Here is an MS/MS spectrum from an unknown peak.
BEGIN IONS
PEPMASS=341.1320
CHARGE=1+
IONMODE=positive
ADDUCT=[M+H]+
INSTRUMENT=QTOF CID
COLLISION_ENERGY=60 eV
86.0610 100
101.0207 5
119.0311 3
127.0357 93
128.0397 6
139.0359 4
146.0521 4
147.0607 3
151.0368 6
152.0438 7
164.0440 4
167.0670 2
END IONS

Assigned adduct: [M+H]+. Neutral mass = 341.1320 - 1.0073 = 340.1247 Da.
68 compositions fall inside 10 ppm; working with C16H18F2N2O4 (+3.7 ppm; RDBE 8).
Major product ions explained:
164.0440 C10H6F2+, loss of C6H13N2O4
152.0438 C9H6F2+, loss of C7H13N2O4
151.0368 C9H5F2+, loss of C7H14N2O4
146.0521 C10H7F+, loss of C6H12FN2O4
139.0359 C8H5F2+, loss of C8H14N2O4
127.0357 C7H5F2+, loss of C9H14N2O4
86.0610 C4H8NO+, loss of C12H11F2NO3
Putative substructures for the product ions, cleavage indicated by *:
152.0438 *CC(C*)c1cc(F)cc(F)c1
151.0368 *CC(C*)c1cc(F)cc(F)c1
127.0357 *C(*)c1cc(F)cc(F)c1
86.0610 *C1CN(*)CCO1
ID: O=C(O)C1CN(C(=O)NC2CC(c3cc(F)cc(F)c3)C2)CCO1  FORMULA: C16H18F2N2O4
